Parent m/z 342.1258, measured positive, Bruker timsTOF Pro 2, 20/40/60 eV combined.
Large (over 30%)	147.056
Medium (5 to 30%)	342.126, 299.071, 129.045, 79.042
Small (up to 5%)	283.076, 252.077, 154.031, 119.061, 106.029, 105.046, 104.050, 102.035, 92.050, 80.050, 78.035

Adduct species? [M+H]+
Formula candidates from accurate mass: C11H22ClFN5O2P (+0.5 ppm), C18H16FN3O3 (+2.8 ppm), C10H15N9O5 (-3.2 ppm), C13H22F2NO5P (-5.4 ppm), C11H19N9S2 (-5.7 ppm); 65 CHNOPSFCl formulas within 10 ppm
Formula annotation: C18H16FN3O3
Q: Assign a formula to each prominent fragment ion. 299.071 C15H10FN3O3+, 119.061 C7H7N2+, 92.050 C6H6N+, 80.050 C5H6N+
Connectivity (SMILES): n1oc(-c2cccnc2)cc1C(=O)Nc1cc(F)ccc1OC(C)C
